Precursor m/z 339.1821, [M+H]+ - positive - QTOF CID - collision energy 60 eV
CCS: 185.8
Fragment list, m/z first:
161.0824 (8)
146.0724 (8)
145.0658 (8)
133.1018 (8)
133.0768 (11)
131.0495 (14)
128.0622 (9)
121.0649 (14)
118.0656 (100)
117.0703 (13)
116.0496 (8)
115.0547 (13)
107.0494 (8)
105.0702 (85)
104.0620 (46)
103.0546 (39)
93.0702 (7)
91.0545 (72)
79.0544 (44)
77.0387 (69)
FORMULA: C19H22N4O2
SMILES: Cc1ccc(-c2nnn(CC(O)COc3ccc(C)cc3C)n2)cc1
